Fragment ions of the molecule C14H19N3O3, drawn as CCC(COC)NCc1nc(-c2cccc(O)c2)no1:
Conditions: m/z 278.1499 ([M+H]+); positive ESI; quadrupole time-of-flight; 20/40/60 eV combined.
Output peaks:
84.0817 3
87.0813 11
93.0341 2
116.1076 100
135.0560 7
163.0506 2
Ion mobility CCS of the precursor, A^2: 171.2
